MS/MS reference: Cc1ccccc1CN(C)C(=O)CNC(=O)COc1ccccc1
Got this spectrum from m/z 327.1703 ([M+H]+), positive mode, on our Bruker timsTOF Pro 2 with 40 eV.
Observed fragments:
# Large (over 30%)
105.070 [C8H9+]
# Medium (5 to 30%)
77.039 [C6H5+], 79.054 [C6H7+], 103.055 [C8H7+]
# Small (up to 5%)
107.049 [C7H7O+]
